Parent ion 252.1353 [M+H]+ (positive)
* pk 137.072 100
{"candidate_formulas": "C9H18FN3O4 (-0.4 ppm), C11H22ClNO3 (-3.2 ppm), C12H17N3O3 (+4.1 ppm), C10H19F2N3S (+5.0 ppm), C7H18ClN7O (+7.5 ppm); 9 CHNOPSFCl formulas within 10 ppm", "formula": "C12H17N3O3", "precursor_ion": "C12H18N3O3+", "fragments": "137.072 C7H9N2O+", "groups": "amide; pyrazole", "name": "(3S)-N-({5H,6H,7H-pyrazolo[3,2-b][1,3]oxazin-2-yl}methyl)oxolane-3-carboxamide", "smiles": "O=C(NCc1cc2n(n1)CCCO2)C1CCOC1", "instrument": "Bruker timsTOF Pro 2", "collision_energy": "40 eV"}
